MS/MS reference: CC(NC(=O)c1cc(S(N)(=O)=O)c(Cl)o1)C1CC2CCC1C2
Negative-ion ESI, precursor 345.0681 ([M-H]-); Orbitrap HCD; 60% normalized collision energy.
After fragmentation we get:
m/z;abundance
65.003;999
77.965;294
230.119;252
64.019;63
95.976;48
